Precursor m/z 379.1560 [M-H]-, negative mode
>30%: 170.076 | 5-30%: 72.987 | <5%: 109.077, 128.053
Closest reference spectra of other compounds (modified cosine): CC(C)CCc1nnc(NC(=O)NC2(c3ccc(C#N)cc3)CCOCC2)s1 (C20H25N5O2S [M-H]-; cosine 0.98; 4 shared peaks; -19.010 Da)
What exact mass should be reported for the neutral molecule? 380.1631
Candidate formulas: C16H24N6O3S (+0.6 ppm), C17H25N4O4P (+5.1 ppm), C16H26F6OS (+6.4 ppm), C20H28O5S (-6.5 ppm), C12H26F2N2O9 (+6.9 ppm); 99 CHNOPSFCl formulas within 10 ppm
State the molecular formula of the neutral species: C16H24N6O3S
Inferred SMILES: Cc1noc(C2(NC(=O)Nc3nnc(CCC(C)C)s3)CCOCC2)n1
What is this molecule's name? 1-[4-(3-methyl-1,2,4-oxadiazol-5-yl)oxan-4-yl]-3-[5-(3-methylbutyl)-1,3,4-thiadiazol-2-yl]urea
Instrument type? Bruker timsTOF Pro 2
Energy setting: 40 eV
Collision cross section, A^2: 200.6
